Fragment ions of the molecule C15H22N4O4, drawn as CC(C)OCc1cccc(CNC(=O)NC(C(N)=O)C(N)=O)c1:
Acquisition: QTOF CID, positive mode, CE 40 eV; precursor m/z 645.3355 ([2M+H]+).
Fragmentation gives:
|| M/Z || rel_int ||
|| 73.042 || 52 ||
|| 105.072 || 35 ||
|| 118.062 || 897 ||
|| 120.082 || 33 ||
|| 146.060 || 94 ||
|| 163.086 || 29 ||
|| 175.088 || 161 ||
|| 189.066 || 31 ||
|| 192.114 || 155 ||
|| 218.092 || 189 ||
|| 220.108 || 141 ||
|| 246.087 || 999 ||
|| 263.114 || 762 ||
|| 306.145 || 751 ||
CCS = 234.0
